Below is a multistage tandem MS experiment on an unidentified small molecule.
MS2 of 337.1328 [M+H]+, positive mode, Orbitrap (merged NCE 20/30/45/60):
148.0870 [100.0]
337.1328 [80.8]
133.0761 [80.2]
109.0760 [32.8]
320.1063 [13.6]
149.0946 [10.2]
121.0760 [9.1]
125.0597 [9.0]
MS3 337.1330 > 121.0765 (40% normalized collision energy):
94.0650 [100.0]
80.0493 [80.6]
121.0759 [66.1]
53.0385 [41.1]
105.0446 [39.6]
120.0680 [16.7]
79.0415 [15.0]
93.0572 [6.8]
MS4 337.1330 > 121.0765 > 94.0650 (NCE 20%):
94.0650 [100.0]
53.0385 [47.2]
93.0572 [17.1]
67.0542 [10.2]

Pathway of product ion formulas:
C15H21N4O3S+ -(C8H12N2O3S)-> C7H9N2+ -(CHN)-> C6H8N+
{"formula": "C15H20N4O3S", "smiles": "C1C(c2cn(C)cn2)C(N)CN1S(=O)(=O)c1cccc(OC)c1", "name": "rac-(3R,4S)-1-(3-methoxybenzenesulfonyl)-4-(1-methyl-1H-imidazol-4-yl)pyrrolidin-3-amine"}
